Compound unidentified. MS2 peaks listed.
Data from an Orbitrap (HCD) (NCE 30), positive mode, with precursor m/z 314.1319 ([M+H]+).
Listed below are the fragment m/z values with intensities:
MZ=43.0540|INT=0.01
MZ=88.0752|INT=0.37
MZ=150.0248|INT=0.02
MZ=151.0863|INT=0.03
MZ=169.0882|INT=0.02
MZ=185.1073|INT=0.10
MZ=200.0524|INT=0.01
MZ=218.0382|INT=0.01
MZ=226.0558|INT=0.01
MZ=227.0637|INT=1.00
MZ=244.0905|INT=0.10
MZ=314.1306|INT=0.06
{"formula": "C17H19N3OS", "smiles": "CC(C)C(=O)NC(=S)Nc1ccc(Nc2ccccc2)cc1"}
